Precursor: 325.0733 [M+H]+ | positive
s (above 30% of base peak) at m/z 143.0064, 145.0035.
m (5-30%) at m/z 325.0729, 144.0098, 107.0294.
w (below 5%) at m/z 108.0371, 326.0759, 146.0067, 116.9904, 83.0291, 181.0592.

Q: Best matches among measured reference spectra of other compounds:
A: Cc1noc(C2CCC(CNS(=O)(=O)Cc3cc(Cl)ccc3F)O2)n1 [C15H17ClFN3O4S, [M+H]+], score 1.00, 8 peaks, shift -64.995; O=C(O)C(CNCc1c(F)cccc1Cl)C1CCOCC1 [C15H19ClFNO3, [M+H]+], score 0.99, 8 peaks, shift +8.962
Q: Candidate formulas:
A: C9H19Cl2FN2O5 (+1.6 ppm), C12H8N10S (+1.9 ppm), C13H13ClF4N2O (+2.4 ppm), C9H15F3O9 (-2.4 ppm), C14H6F2N8 (-7.2 ppm); 89 CHNOPSFCl formulas within 10 ppm
Q: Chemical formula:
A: C13H13ClF4N2O
Q: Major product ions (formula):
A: 108.0371 C7H5F+; 107.0294 C7H4F+
Q: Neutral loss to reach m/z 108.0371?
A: C6H9ClF3N2O
Q: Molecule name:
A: (3S,4S)-1-[(4-chloro-2-fluorophenyl)methyl]-4-(trifluoromethyl)pyrrolidine-3-carboxamide
Q: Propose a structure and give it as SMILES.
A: NC(=O)C1CN(Cc2ccc(Cl)cc2F)CC1C(F)(F)F
Q: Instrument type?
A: Bruker timsTOF Pro 2
Q: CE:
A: stepped 20/40/60 eV
Q: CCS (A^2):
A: 163.8
